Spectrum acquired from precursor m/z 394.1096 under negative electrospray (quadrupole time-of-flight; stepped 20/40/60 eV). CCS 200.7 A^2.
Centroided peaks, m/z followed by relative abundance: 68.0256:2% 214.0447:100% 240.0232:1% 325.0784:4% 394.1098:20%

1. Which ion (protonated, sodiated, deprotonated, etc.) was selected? [M-H]-
2. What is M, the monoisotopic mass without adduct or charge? 395.1164
3. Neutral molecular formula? C18H17N7O2S
4. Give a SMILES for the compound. O=C(Nc1c(-c2cccs2)nc2ccccn12)NC1COCC1n1ccnn1
